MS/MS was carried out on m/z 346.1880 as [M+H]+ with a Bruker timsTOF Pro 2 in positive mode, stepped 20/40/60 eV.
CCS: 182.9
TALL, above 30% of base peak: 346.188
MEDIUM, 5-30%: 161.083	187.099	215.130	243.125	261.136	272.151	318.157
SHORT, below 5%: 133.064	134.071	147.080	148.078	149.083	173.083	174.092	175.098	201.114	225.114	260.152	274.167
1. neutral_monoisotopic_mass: 345.1801
2. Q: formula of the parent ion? C17H24N5O3+
3. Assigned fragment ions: 318.157 C15H20N5O3+; 272.151 C14H18N5O+; 243.125 C13H15N4O+; 215.130 C12H15N4+; 161.083 C8H9N4+
4. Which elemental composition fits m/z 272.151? C14H18N5O+
5. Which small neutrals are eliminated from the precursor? C2H4 (ethylene) to 318.157; C3H6O2 (C3H6O2 (methyl acetate or propionic acid)) to 272.151
6. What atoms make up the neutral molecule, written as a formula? C17H23N5O3
7. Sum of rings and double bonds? 9
8. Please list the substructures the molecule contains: ester; amide; aniline nitrogen; pyridine; piperidine; pyrazole
9. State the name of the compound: ethyl 2-[(1-{1-methyl-1H-pyrazolo[3,4-b]pyridin-4-yl}piperidin-4-yl)formamido]acetate
10. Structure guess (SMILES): CCOC(=O)CNC(=O)C1CCN(c2ccnc3c2cnn3C)CC1
